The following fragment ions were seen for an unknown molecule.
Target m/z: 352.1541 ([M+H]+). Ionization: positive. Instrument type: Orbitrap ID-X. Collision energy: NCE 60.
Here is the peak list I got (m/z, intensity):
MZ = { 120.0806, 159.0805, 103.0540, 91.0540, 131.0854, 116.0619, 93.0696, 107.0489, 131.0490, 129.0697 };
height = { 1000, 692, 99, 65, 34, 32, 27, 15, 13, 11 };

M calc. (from [M+H]+): 352.1541 - 1.0073 = 351.1468 Da
31 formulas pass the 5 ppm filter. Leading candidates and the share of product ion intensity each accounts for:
C21H21NO4 -0.7 ppm, 100%
C16H22ClN5O2 +1.8 ppm, 100%
C15H22N5O3P +2.3 ppm, 100%
Candidate C21H21NO4 preferred (-0.7 ppm, RDBE 12); candidates such as C16H22ClN5O2 achieve the same coverage only with more heteroatom kinds.
Annotated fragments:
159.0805 C11H11O+, loss of C10H11NO3
131.0854 C10H11+, loss of C11H11NO4
120.0806 C8H10N+, loss of C13H12O4; phenylalanine immonium
116.0619 C9H8+, loss of C12H14NO4
103.0540 C8H7+, loss of C13H15NO4
91.0540 C7H7+, loss of C14H15NO4; benzyl/tropylium
Annotation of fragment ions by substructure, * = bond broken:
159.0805 *Cc1coc2cc(C)c(C)cc12
120.0806 *NC(*)Cc1ccccc1
103.0540 *C(*)Cc1ccccc1
91.0540 *Cc1ccccc1
Final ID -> Cc1cc2occ(CC(=O)NC(Cc3ccccc3)C(=O)O)c2cc1C | C21H21NO4
